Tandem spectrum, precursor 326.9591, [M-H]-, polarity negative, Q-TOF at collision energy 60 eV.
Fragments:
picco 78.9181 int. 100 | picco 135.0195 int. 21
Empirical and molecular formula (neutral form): C12H7BrF2N2O2. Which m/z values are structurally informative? 78.9181 = bromide. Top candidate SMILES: O=C(Nc1ncccc1O)c1cc(F)c(F)cc1Br. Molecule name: 2-bromo-4,5-difluoro-N-(3-hydroxypyridin-2-yl)benzamide.
